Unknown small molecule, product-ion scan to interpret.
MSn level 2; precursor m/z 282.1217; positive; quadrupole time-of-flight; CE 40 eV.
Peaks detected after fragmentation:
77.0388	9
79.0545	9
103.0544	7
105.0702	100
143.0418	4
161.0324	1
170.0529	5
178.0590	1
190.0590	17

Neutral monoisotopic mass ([M+H]+): 282.1217 - 1.0073 = 281.1144 Da
20 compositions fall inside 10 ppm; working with C14H14F3N3 (+1.6 ppm; RDBE 8).
Peak-by-peak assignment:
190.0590 C7H7F3N3+, loss of C7H8
170.0529 C7H6F2N3+, loss of C7H9F
143.0418 C6H5F2N2+, loss of C8H10FN
105.0702 C8H9+, loss of C6H6F3N3
103.0544 C8H7+, loss of C6H8F3N3
79.0545 C6H7+, loss of C8H8F3N3
77.0388 C6H5+, loss of C8H10F3N3; phenyl
Structural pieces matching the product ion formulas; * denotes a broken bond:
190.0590 *CNc1nc(C)cc(C(F)(F)F)n1
105.0702 *Cc1ccccc1C
103.0544 *Cc1ccccc1C
79.0545 *c1ccccc1*
The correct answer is 4-methyl-N-[(2-methylphenyl)methyl]-6-(trifluoromethyl)pyrimidin-2-amine, C14H14F3N3, SMILES c1c(C)nc(NCc2ccccc2C)nc1C(F)(F)F.
